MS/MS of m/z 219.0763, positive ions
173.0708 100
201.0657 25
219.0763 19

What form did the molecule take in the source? [M+H]+
Molecular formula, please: C11H10N2O3
MS2 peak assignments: 201.0657 C11H9N2O2+; 173.0708 C10H9N2O+
Proposed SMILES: Cc1nn(CC(=O)O)c(=O)c2ccccc12
Which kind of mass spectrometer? Orbitrap ID-X
Which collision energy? NCE 15%
